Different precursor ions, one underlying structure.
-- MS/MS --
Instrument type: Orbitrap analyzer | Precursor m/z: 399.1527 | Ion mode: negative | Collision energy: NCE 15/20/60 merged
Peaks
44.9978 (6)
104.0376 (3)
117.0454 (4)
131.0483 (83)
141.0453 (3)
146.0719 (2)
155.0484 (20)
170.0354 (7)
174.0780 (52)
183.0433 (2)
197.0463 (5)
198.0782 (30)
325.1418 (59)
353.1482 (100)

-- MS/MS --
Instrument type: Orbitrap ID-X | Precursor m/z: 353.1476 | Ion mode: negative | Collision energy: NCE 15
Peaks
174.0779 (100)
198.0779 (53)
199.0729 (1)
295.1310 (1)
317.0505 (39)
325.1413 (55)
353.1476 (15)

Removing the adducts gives 354.1545 from 399.1527 as [M+HCOO]-, 354.1549 from 353.1476 as [M-H]-.
Assigned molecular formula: C16H18N8O2. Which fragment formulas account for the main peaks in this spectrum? from the [M+HCOO]- precursor, 353.1482 C16H17N8O2-; 197.0463 C10H5N4O-; 174.0780 C8H8N5-; 170.0354 C9H4N3O-; 131.0483 C7H5N3-. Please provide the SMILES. O1CC(C)(Cn2cc(C(=O)Nc3cccc(-c4nnnn4C)c3)nn2)C1.
